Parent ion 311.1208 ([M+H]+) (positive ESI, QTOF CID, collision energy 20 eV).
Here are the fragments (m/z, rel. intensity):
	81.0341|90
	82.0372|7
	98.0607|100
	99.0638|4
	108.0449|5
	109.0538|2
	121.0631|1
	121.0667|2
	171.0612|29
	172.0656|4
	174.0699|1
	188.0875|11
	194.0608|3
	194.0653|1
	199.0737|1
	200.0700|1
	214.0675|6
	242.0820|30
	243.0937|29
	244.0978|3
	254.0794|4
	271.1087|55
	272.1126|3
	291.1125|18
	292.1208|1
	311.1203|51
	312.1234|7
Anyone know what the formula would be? C15H16F2N2O3. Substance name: 1-{2-[4-(difluoromethoxy)phenyl]ethyl}-3-[(furan-2-yl)methyl]urea. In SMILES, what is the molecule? O=C(NCCc1ccc(OC(F)F)cc1)NCc1ccco1.
